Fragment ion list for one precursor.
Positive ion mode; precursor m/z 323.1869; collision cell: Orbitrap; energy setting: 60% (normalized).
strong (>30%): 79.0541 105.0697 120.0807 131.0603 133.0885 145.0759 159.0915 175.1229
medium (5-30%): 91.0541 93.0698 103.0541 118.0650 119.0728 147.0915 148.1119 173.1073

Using [M+H]+, the arithmetic 323.1869 - 1.0073 gives 322.1796 Da for M.
14 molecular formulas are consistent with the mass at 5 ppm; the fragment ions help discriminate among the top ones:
C19H22N4O +0.8 ppm, 100%
C16H23FN4O2 -2.7 ppm, 100%
C17H27N2O2P -4.3 ppm, 100%
Tie-break: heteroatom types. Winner C19H22N4O (+0.8 ppm, RDBE 11); runner-up C16H23FN4O2 needs more element kinds.
Given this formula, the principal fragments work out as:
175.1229 C11H15N2+, loss of C8H8N2O
159.0915 C10H11N2+, loss of C9H12N2O
145.0759 C9H9N2+, loss of C10H14N2O
133.0885 C9H11N+, loss of C10H12N3O
131.0603 C8H7N2+, loss of C11H16N2O
120.0807 C8H10N+, loss of C11H13N3O
105.0697 C8H9+, loss of C11H14N4O
Cleavage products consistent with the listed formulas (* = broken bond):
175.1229 *N=Cc1ccc(N(CC)CC)cc1
The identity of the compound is CCN(CC)c1ccc(C=Nn2c(C)cc(C)c(C#N)c2=O)cc1, formula C19H22N4O.
Positional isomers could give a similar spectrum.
